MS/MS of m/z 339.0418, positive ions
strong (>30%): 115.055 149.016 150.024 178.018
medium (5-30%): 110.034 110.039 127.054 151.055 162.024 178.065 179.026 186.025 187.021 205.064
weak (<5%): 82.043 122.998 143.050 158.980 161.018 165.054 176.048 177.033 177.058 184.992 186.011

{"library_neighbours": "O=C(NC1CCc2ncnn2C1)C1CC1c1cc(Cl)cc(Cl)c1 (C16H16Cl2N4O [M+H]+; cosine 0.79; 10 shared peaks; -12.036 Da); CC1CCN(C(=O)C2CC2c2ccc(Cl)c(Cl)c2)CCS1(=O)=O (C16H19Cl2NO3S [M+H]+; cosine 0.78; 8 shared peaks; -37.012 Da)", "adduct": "[M+H]+", "formula": "C14H12Cl2N4O2", "smiles": "NC(=O)c1cc(NC(=O)C2CC2c2cc(Cl)cc(Cl)c2)[nH]n1", "instrument": "Bruker timsTOF Pro 2", "collision_energy": "60 eV", "ccs": "282.3"}
